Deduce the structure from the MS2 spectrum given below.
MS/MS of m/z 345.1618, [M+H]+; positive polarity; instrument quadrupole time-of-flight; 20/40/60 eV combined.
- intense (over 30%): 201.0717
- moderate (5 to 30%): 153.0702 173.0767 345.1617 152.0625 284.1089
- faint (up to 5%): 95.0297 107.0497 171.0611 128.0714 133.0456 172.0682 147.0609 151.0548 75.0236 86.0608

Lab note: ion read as [M+H]+, so M = 345.1618 - 1.0073 = 344.1545 Da.
63 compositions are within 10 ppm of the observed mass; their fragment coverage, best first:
C19H21FN2O3 +2.6 ppm, 100%
C9H19F3N8O3 +3.8 ppm, 87%
C22H20N2O2 +5.9 ppm, 87%
Under C19H21FN2O3, m/z 173.0767 reads as C12H10F+; under C22H20N2O2 it has no valid formula.
Fragment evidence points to C19H21FN2O3; deviation +2.6 ppm, 10 rings plus double bonds.
Annotated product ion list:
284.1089 C17H15FNO2+, loss of C2H7NO
201.0717 C13H10FO+, loss of C6H12N2O2
173.0767 C12H10F+, loss of C7H12N2O3
153.0702 C12H9+, loss of C7H13FN2O3
152.0625 C12H8+, loss of C7H14FN2O3
Which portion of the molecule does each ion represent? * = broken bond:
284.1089 *CC(*)CC(=O)NCc1ccc(Oc2ccc(F)cc2)cc1
201.0717 *Cc1ccc(Oc2ccc(F)cc2)cc1
Candidate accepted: O=C(CC1CNCCO1)NCc1ccc(Oc2ccc(F)cc2)cc1, C19H21FN2O3.
